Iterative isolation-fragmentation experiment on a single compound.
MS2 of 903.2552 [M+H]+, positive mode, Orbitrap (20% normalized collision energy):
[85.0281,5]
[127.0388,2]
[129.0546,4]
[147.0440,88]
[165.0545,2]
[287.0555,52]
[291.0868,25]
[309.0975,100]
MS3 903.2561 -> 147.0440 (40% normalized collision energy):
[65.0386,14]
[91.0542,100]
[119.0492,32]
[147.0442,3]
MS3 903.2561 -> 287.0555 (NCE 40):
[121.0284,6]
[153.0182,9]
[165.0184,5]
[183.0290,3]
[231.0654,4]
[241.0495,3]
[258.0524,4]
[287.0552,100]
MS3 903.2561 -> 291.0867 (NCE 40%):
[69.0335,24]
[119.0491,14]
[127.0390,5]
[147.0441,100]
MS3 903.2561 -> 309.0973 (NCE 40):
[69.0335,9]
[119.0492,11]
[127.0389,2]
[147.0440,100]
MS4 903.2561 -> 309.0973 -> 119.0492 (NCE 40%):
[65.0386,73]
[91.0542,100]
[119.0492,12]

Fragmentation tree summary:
C42H47O22+ -(C33H40O20)-> C9H7O2+
C42H47O22+ -(C27H36O16)-> C15H11O6+
C42H47O22+ -(C27H32O16)-> C15H15O6+
C42H47O22+ -(C27H30O15)-> C15H17O7+ -(C7H10O6)-> C8H7O+
Question: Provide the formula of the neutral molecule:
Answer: C42H46O22
Question: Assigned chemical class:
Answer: Flavonoid glycosides
Question: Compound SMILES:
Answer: CC1OC(OC2C(Oc3c(-c4ccc(O)cc4)oc4cc(OC5OC(CO)C(O)C(O)C5OC(=O)C=Cc5ccc(O)cc5)cc(O)c4c3=O)OC(CO)C(O)C2O)C(O)C(O)C1O
Question: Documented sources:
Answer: Allium ursinum
